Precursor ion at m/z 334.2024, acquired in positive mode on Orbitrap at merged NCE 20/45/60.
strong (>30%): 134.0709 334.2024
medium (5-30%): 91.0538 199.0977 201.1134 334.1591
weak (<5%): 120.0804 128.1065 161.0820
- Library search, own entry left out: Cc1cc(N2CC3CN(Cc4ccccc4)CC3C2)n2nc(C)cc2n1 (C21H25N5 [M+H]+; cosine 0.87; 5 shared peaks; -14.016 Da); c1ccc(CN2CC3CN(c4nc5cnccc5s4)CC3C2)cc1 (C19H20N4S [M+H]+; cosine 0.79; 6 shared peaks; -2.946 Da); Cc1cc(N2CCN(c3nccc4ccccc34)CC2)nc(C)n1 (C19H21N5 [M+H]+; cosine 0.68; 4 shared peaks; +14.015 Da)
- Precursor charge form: [M+H]+
- Calculate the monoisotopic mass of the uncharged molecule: 333.1953
- Possible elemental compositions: C12H24F5N5 (-0.2 ppm), C20H23N5 (-0.7 ppm), C17H24FN5O (-4.1 ppm), C9H25F2N7O4 (+4.5 ppm), C9H26ClF2N9 (-5.0 ppm); 10 CHNOPSFCl formulas within 5 ppm
- Formula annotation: C20H23N5
- Which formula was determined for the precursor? C20H24N5+
- SMILES: c1c(C)[nH]c2c(N3CC4CN(Cc5ccccc5)CC4C3)ncnc12
